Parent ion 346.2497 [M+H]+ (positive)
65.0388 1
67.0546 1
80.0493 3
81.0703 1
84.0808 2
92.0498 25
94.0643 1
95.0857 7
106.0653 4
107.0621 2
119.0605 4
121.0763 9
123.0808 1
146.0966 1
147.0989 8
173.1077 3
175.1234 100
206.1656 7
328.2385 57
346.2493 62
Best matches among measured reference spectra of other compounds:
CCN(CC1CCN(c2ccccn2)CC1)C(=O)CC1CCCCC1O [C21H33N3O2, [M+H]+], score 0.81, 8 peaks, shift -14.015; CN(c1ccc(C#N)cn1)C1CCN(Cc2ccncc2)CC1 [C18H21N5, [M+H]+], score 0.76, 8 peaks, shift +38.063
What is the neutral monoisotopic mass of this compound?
345.2416
Which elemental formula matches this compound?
C20H31N3O2
Identify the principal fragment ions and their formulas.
328.2385 C20H30N3O+; 206.1656 C12H20N3+; 175.1234 C11H15N2+; 121.0763 C7H9N2+; 92.0498 C6H6N+
Give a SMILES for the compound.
CN(C(=O)CC1(O)CCCCC1)C1CCN(Cc2ccncc2)CC1
Instrument:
Bruker timsTOF Pro 2
CE:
stepped 20/40/60 eV
CCS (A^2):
183.5
